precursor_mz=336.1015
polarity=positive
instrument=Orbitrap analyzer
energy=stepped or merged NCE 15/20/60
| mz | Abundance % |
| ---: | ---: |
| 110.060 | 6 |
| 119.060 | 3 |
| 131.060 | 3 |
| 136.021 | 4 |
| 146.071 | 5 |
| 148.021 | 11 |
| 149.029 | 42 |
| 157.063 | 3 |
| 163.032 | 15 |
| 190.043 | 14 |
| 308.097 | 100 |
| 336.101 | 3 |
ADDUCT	[M+H]+
FORMULA	C16H13N7S
SMILES	Cc1cccnc1Nc1nc(-c2cccc(-n3cnnn3)c2)cs1
